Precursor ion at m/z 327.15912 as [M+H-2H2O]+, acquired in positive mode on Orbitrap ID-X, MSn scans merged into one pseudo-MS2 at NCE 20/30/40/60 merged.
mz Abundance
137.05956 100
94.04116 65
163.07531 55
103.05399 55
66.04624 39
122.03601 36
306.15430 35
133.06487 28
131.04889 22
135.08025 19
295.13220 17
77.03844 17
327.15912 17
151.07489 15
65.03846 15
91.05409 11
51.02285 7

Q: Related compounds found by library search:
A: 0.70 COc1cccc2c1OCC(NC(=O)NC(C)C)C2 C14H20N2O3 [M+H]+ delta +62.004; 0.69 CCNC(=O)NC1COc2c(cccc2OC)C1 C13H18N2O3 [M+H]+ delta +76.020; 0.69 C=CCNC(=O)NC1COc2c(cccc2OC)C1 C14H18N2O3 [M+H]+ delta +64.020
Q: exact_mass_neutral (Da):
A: 362.1729
Q: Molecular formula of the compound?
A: C20H26O6
Q: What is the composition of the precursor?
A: C20H23O4+
Q: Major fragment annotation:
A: 163.07531 C10H11O2+, 137.05956 C8H9O2+, 103.05399 C8H7+, 94.04116 C6H6O+, 66.04624 C5H6+
Q: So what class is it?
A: Lignans, neolignans and related compounds / Dibenzylbutane lignans
Q: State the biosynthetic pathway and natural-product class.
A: Shikimates and Phenylpropanoids / Lignans
Q: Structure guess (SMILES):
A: c1c(CC(CO)C(CO)Cc2ccc(O)c(OC)c2)ccc(O)c1OC
Q: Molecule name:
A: Secoisolariciresinol
Q: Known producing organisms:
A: Vitis vinifera, Taxus wallichiana and 62 more
